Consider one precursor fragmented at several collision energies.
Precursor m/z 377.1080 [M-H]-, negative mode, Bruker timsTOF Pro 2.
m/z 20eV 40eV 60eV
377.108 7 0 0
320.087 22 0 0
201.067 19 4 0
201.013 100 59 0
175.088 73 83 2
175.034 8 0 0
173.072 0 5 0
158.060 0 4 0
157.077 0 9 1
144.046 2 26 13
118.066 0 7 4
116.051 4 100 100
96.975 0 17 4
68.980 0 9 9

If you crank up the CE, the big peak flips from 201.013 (C10H5N2OS-) to 116.051 (C8H6N-).
1. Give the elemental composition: C20H18N4O2S
2. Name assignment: N-methyl-1-{2-[2-(pyridin-3-yl)-1,3-thiazol-4-yl]acetyl}-2,3-dihydro-1H-indole-2-carboxamide
3. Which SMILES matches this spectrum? CNC(=O)C1Cc2ccccc2N1C(=O)Cc1csc(-c2cccnc2)n1
